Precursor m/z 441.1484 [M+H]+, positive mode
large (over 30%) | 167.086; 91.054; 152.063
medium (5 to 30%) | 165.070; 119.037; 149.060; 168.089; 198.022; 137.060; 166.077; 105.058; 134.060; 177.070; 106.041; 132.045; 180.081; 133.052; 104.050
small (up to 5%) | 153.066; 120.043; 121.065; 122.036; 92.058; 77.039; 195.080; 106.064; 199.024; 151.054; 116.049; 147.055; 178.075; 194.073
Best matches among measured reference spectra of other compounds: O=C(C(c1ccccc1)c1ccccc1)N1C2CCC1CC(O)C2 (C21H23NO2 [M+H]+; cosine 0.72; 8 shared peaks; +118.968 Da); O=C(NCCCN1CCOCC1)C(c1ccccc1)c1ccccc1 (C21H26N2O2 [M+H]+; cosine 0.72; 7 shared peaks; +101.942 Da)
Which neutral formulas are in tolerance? C23H24N2O5S (+1.2 ppm), C26H20F4O2 (+2.7 ppm), C14H23F3N8OS2 (+5.2 ppm), C18H28ClF2N2O4P (-7.3 ppm); 260 CHNOPSFCl formulas within 10 ppm
Neutral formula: C23H24N2O5S
Fragmentation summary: 167.086 C13H11+; 165.070 C13H9+; 152.063 C12H8+; 119.037 C7H5NO+; 91.054 C7H7+
SMILES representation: c1(COc2ccc(CNC(=O)c3ccccc3NS(C)(=O)=O)cc2OC)ccccc1
MS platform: Bruker timsTOF Pro 2
Collision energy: 60 eV
Collision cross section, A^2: 198.3
